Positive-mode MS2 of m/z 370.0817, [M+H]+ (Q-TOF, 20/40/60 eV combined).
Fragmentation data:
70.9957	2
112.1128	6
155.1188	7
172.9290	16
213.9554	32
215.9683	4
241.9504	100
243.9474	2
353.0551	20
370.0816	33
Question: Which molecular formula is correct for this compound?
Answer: C16H20ClN3OS2
Question: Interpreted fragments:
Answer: 353.0551 C16H18ClN2OS2+; 241.9504 C9H5ClNOS2+; 213.9554 C8H5ClNS2+; 155.1188 C8H15N2O+; 112.1128 C7H14N+
Question: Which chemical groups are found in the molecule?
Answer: amide; primary amine; piperidine; thiophene; thiazole; aryl chloride
Question: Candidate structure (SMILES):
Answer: Cc1nc(-c2ccc(Cl)s2)sc1C(=O)N1CCCC(C(C)N)C1
